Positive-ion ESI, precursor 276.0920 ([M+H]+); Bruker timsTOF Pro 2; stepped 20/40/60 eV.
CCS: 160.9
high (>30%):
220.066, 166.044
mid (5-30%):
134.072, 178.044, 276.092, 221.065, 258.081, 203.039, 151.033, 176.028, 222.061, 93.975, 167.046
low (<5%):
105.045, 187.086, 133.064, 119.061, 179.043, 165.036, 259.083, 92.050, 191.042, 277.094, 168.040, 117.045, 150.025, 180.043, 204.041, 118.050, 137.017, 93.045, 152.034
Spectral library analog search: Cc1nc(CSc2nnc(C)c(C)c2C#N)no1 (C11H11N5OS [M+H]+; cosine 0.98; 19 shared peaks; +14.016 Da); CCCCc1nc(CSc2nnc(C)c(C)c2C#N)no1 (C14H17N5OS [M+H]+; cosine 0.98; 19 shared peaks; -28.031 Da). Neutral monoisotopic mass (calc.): 275.0841. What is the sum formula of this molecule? C12H13N5OS. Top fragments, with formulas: 258.081 C12H12N5S+, 220.066 C9H10N5S+, 178.044 C8H8N3S+, 166.044 C7H8N3S+, 134.072 C7H8N3+. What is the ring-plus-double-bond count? 9. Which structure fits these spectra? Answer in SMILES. CCc1nc(CSc2nnc(C)c(C)c2C#N)no1.
